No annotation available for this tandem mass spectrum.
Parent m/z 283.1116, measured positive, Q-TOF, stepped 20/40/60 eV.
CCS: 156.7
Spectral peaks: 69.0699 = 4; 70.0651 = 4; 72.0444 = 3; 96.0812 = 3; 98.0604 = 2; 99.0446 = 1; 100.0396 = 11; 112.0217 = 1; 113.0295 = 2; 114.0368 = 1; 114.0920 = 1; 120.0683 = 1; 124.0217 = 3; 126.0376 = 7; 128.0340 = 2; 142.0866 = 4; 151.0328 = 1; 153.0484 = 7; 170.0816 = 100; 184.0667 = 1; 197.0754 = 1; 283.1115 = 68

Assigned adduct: [M+H]+. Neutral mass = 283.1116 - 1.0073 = 282.1043 Da.
Formula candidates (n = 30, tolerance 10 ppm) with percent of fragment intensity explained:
C13H18N2O3S +1.8 ppm, 98%
C10H19FN2O4S -2.2 ppm, 89%
C13H15FN2O4 +9.7 ppm, 83%
Note: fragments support C13H18N2O3S best. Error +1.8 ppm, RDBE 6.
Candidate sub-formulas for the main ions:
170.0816 C8H12NO3+, loss of C5H7NS
153.0484 C7H9N2S+, loss of C6H10O3
142.0866 C7H12NO2+, loss of C6H7NOS
126.0376 C6H8NS+, loss of C7H11NO3
124.0217 C6H6NS+, loss of C7H13NO3
100.0396 C4H6NO2+, loss of C9H13NOS
96.0812 C6H10N+, loss of C7H9NO3S
70.0651 C4H8N+, loss of C9H11NO3S
69.0699 C5H9+, loss of C8H10N2O3S
With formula C13H18N2O3S, the structure that explains the spectrum is Cc1csc(C2CN(C3CC(C)OC3=O)CCO2)n1.
